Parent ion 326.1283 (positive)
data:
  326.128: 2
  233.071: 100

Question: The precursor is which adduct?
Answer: [M+H]+
Question: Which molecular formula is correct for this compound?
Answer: C21H15N3O
Question: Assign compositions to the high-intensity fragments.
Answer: 233.071 C15H9N2O+
Question: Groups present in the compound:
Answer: amide, nitrile, benzene ring
Question: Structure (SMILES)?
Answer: N#Cc1ccc(C=Nc2ccccc2C(=O)Nc2ccccc2)cc1
Question: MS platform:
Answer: Orbitrap ID-X
Question: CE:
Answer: 20% (normalized)
